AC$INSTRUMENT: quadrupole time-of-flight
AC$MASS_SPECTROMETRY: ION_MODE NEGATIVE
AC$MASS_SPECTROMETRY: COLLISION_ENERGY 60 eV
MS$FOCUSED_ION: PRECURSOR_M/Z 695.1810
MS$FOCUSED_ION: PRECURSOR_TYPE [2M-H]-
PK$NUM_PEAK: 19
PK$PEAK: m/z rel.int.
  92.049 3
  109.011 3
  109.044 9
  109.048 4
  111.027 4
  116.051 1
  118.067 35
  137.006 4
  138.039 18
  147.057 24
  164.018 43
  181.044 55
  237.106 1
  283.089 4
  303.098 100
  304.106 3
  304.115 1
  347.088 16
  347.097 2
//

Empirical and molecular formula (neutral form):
C17H17FN2O3S
Compound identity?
1-[2-(2-fluorophenyl)ethyl]-6-oxo-2-(1,3-thiazol-4-yl)piperidine-3-carboxylic acid
Identify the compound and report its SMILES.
O=C(O)C1CCC(=O)N(CCc2ccccc2F)C1c1cscn1
